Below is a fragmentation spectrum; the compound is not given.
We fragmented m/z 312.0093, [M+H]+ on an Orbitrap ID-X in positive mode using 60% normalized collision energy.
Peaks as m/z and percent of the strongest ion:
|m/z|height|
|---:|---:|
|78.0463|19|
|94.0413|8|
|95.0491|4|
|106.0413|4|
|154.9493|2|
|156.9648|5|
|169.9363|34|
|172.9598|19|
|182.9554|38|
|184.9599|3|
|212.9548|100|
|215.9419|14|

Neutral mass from [M+H]+: 312.0093 - 1.0073 = 311.0020 Da.
The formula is C10H10BrN5O2 (+0.8 ppm, RDBE 8).
With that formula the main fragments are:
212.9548 C8H6BrO2+, loss of C2H5N5
184.9599 C7H6BrO+, loss of C3H5N5O
172.9598 C6H6BrO+, loss of C4H5N5O
169.9363 C6H3BrO+, loss of C4H8N5O
156.9648 C6H6Br+, loss of C4H5N5O2
106.0413 C7H6O+, loss of C3H5BrN5O
78.0463 C6H6+, loss of C4H5BrN5O2
Fragmentation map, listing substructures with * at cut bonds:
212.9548 *C(=O)c1cc(Br)ccc1OC
184.9599 *c1cc(Br)ccc1OC
172.9598 *Oc1ccc(Br)cc1*
169.9363 *Oc1ccc(Br)cc1*
The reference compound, COc1ccc(Br)cc1C(=O)Nc1nnn(C)n1, has the formula C10H10BrN5O2.
